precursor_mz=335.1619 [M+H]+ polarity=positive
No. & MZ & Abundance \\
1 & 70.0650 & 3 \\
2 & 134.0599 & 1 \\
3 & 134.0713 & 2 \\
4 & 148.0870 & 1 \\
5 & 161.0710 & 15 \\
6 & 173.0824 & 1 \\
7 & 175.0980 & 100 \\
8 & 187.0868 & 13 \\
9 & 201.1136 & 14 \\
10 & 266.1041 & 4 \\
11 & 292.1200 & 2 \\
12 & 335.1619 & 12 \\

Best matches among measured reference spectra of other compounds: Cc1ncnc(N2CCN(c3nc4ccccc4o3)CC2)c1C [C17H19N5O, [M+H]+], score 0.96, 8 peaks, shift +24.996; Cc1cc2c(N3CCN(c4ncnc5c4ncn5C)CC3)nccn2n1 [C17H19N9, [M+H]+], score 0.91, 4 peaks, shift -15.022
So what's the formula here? C18H18N6O
Top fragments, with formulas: 201.1136 C11H13N4+; 175.0980 C9H11N4+; 161.0710 C9H9N2O+
Groups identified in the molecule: benzene ring, pyridine, piperazine, imidazole
Putative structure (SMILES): Cn1c(N2CCN(c3nc4ccccc4o3)CC2)nc2cccnc21
Which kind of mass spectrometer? Orbitrap ID-X
Which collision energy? NCE 45%
